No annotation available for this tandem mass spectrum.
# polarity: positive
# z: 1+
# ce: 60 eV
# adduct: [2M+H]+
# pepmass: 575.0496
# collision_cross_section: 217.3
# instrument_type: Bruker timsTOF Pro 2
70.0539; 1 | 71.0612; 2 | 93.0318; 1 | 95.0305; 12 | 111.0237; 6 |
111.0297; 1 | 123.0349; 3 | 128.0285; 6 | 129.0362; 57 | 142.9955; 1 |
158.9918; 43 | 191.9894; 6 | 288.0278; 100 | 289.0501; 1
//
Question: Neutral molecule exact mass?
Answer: 287.0198
Question: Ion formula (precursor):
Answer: C20H21F2N6O4S4+
Question: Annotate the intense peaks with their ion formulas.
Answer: 191.9894 C4H6N3O2S2+
Question: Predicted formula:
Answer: C10H10FN3O2S2
Question: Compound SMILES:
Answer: C(C)c1nnc(NS(=O)(=O)c2ccccc2F)s1
